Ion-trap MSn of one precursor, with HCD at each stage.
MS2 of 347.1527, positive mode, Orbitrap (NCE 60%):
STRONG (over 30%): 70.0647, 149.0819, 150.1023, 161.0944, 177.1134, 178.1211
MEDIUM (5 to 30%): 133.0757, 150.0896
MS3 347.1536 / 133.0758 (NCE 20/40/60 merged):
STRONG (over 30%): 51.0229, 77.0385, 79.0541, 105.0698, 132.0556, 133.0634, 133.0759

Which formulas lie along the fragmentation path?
C17H23N4O2S+, minus C9H14N2O2S gives C8H9N2+
What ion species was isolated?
[M+H]+
Predicted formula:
C17H22N4O2S
Best-matching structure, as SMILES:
c1cnc(CNS(=O)(=O)c2ccc(CC)cc2)nc1N1CCCC1
